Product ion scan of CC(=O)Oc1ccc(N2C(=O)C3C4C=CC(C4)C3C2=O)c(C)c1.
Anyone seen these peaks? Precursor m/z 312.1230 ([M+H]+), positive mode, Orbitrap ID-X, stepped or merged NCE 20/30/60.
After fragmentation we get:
data = [(107.0488,9,"C7H7O+"),(158.0599,15,"C10H8NO+"),(162.0548,9,"C9H8NO2+"),(176.0706,13,"C10H10NO2+"),(186.0549,17,"C11H8NO2+"),(204.0654,100,"C11H10NO3+"),(246.0762,27,"C13H12NO4+"),(312.1203,7)]
